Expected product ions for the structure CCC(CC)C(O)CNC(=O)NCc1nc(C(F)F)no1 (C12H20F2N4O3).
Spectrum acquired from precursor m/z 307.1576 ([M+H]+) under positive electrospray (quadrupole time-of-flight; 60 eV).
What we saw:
71.0861=5 <C5H11+>
73.0204=5 <C2H2FN2+>
82.0641=4 <C5H8N+>
83.0746=3 <C5H9N+>
84.0805=4 <C5H10N+>
86.0976=2 <C5H12N+>
96.0942=3 <C7H12+>
97.1012=4 <C7H13+>
98.0968=4 <C6H12N+>
101.0159=7
107.0724=5
112.1140=4 <C7H14N+>
114.1276=7 <C7H16N+>
119.0059=20 <C3HF2N2O+>
121.0216=100 <C3H3F2N2O+>
121.0632=3
133.0209=11 <C4H3F2N2O+>
176.0259=9
